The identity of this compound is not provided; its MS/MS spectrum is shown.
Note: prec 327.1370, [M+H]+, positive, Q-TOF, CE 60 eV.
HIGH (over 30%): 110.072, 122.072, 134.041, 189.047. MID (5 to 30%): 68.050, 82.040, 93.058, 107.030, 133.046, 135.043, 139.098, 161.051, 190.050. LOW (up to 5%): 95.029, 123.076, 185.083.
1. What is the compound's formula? C16H15FN6O
2. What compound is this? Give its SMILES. C1CCn2c1nnc2CNC(=O)c1cc(-c2ccc(F)cc2)[nH]n1
